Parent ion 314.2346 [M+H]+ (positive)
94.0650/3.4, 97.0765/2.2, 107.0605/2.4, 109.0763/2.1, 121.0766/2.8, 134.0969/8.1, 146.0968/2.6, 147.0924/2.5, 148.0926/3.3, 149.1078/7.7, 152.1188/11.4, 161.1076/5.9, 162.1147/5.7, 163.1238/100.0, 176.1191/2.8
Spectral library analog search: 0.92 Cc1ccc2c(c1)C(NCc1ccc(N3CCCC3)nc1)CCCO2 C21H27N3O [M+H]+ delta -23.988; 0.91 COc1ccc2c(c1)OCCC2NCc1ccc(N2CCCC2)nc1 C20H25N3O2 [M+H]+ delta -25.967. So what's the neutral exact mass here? 313.2266. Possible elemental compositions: C15H28FN5O (-1.5 ppm), C18H27N5 (+2.2 ppm), C17H32ClN3 (-3.7 ppm), C17H31NO4 (+6.4 ppm), C15H31N5S (-8.6 ppm); 6 CHNOPSFCl formulas within 10 ppm. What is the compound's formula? C18H27N5. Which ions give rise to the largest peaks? 163.1238 C10H15N2+, 161.1076 C10H13N2+, 152.1188 C8H14N3+, 149.1078 C9H13N2+, 134.0969 C9H12N+. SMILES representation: CCC(NCc1ccc(N2CCCC2)nc1)c1cnn(CC)c1. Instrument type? Bruker timsTOF Pro 2. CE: 40 eV. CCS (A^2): 176.8.
